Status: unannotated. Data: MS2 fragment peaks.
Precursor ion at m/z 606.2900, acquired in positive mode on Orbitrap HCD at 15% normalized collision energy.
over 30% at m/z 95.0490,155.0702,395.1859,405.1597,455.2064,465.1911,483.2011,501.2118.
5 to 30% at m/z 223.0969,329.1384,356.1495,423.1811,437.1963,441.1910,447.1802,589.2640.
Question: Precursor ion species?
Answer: [M+NH4]+
Question: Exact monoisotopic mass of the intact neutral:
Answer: 588.2571
Question: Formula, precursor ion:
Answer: C31H44NO11+
Question: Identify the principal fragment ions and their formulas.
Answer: 501.2118 C27H33O9+, 483.2011 C27H31O8+, 465.1911 C27H29O7+, 155.0702 C8H11O3+, 95.0490 C6H7O+
Question: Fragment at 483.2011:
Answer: C27H31O8+
Question: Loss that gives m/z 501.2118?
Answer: C4H11NO2
Question: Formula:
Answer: C31H40O11
Question: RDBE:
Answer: 12
Question: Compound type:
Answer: Lipids and lipid-like molecules > Prenol lipids > Triterpenoids
Question: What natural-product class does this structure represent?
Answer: Terpenoids / Triterpenoids
Question: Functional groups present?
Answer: ester, lactone, ketone, alcohol, methoxy, furan, epoxide
Question: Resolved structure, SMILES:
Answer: COC(=O)C(O)C1C(C)(C)C(OC(=O)C(C)C)C2(O)C(=O)C1(C)C1CCC3(C)C(c4ccoc4)OC(=O)CC3C13OC23
Question: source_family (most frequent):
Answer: Meliaceae
